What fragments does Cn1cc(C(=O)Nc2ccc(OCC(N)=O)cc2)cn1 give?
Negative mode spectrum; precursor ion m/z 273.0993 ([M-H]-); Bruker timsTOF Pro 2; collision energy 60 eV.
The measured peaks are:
134.025=100
107.037=70
106.031=66 = C6H4NO-
78.035=47 = C5H4N-
199.039=23
171.054=11
171.056=11
107.040=10 = C6H5NO-
Collision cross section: 171.3
